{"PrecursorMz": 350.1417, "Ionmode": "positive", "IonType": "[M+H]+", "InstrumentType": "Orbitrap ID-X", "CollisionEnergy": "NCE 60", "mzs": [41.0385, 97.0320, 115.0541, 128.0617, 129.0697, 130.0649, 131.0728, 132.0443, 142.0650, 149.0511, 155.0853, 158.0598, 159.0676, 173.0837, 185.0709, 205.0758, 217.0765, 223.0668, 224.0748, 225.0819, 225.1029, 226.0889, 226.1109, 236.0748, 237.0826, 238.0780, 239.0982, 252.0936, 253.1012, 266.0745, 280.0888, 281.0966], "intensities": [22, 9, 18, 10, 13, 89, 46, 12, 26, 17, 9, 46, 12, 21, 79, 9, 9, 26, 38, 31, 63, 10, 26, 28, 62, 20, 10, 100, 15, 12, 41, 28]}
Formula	C19H16FN5O
Smiles	Cc1c(-c2ccc3c(c2)CN(C2CC2)C3=O)nnn1-c1cccnc1F
Name	CFMTI
